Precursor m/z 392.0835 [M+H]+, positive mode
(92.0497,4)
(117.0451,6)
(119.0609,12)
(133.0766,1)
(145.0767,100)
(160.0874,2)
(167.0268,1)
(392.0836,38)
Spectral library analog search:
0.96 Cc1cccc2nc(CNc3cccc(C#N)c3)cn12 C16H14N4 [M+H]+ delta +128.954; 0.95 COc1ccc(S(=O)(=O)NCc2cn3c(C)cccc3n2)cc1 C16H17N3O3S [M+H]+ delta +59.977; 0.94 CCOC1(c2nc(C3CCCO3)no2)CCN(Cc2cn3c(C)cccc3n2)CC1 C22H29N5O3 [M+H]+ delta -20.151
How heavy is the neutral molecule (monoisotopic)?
391.0757
Write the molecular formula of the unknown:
C18H18ClN3O3S
In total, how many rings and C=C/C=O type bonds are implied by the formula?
11
Which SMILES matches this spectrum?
Cc1cccc2nc(CNS(=O)(=O)c3cc(Cl)c4c(c3)CC(C)O4)cn12
Which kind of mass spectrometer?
Bruker timsTOF Pro 2
Collision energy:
stepped 20/40/60 eV
Collision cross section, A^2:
197.3
